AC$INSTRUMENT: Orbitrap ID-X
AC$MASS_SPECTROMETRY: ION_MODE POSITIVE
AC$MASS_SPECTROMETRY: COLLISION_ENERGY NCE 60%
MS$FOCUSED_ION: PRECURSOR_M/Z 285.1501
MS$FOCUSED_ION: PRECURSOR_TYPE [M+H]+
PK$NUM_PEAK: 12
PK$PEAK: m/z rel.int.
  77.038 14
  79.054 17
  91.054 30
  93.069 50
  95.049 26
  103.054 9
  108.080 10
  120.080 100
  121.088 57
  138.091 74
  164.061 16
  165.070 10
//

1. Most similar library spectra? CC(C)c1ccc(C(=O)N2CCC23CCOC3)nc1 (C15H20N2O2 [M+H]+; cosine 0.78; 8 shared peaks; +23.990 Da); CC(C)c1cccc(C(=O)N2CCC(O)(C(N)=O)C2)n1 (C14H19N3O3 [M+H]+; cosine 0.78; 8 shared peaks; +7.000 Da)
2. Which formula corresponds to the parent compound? C16H17FN4
3. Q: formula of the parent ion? C16H18FN4+
4. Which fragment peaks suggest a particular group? 77.038 = phenyl
5. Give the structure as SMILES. Cc1ccc(CNc2nc3ccc(F)cc3n2C)nc1C
